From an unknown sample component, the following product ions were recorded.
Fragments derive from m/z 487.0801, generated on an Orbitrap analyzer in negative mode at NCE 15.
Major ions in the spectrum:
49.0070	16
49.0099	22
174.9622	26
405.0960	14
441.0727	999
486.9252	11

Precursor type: [M+HCOO]-
Give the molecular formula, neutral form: C21H21ClF2O4S
Best-matching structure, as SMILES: O=C(O)CCC1CCC(c2cc(F)ccc2F)(S(=O)(=O)c2ccc(Cl)cc2)CC1
